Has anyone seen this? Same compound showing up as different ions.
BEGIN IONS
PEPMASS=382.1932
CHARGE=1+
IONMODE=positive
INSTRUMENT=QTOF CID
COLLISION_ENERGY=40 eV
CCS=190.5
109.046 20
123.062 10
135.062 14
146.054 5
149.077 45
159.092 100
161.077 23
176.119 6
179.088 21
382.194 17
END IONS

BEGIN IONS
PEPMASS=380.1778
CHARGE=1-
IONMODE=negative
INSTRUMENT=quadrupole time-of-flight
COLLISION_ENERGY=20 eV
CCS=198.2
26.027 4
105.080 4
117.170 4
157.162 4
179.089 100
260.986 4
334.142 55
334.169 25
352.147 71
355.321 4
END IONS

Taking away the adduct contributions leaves 381.1859 from 382.1932 as [M+H]+, 381.1851 from 380.1778 as [M-H]-.
Formula: C22H24FN3O2
Fragments: from the [M+H]+ precursor, 179.088 C11H12FO+; 161.077 C11H10F+; 149.077 C10H10F+; 135.062 C9H8F+; 109.046 C7H6F+
Smiles: CCn1c(CNC(=O)C2(c3cccc(F)c3)CCOCC2)nc2ccccc21
